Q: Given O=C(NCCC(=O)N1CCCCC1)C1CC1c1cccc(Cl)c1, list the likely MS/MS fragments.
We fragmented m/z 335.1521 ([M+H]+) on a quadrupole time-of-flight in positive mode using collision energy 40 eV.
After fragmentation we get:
0-5%: 157.134 161.016 | 5-30%: 86.097 112.077 115.055 116.063 143.049 151.031 | 30-100%: 140.108 144.058 179.027
